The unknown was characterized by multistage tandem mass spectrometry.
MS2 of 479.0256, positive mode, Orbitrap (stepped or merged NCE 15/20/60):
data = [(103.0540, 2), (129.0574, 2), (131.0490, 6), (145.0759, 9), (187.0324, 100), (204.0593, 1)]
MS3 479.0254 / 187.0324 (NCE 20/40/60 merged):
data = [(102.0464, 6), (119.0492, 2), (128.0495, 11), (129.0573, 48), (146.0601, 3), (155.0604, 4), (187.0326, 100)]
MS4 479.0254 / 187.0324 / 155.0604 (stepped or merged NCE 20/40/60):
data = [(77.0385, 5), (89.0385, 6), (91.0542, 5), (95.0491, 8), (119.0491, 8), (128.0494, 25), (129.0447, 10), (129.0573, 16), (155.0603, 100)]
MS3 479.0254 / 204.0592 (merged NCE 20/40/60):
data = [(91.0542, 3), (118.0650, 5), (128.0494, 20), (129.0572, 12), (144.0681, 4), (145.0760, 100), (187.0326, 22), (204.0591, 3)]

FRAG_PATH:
C21H18Cl3N4OS+, minus C11H11Cl3N2O gives C10H7N2S+, minus S gives C10H7N2+
C21H18Cl3N4OS+, minus C11H8Cl3NO gives C10H10N3S+
{"adduct": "[M+H]+", "formula": "C21H17Cl3N4OS", "class": "Phenylpropanoids and polyketides > Cinnamic acids and derivatives > Cinnamic acid amides", "smiles": "ClC(Cl)(Cl)C(NC(=O)C=Cc1ccccc1)NC(=S)Nc1cccc2cccnc12", "name": "salubrinal"}
